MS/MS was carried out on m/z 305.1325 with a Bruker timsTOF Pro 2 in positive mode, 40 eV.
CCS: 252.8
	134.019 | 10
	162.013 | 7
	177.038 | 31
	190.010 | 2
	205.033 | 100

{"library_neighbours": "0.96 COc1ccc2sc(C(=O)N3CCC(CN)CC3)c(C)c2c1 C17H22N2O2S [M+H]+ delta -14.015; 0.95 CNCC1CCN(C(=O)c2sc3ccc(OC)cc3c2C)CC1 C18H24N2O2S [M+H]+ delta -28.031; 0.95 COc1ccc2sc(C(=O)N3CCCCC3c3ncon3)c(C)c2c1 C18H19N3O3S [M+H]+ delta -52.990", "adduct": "[M+H]+", "neutral_mass": "304.1245", "candidate_formulas": "C10H19F3N2O5 (+2.0 ppm), C16H20N2O2S (+2.2 ppm), C18H21ClO2 (+7.3 ppm); 42 CHNOPSFCl formulas within 10 ppm", "formula": "C16H20N2O2S", "fragments": "205.033 C11H9O2S+; 177.038 C10H9OS+; 134.019 C8H6S+", "smiles": "COc1ccc2sc(C(=O)N(C)C3CCNC3)c(C)c2c1", "name": "5-methoxy-N,3-dimethyl-N-(pyrrolidin-3-yl)-1-benzothiophene-2-carboxamide"}
